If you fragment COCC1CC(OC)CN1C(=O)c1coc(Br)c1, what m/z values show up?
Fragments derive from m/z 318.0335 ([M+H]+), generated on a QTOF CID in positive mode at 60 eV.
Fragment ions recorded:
116.934   84%; 130.950   6%; 144.929   49%; 157.961   5%; 172.924   100%
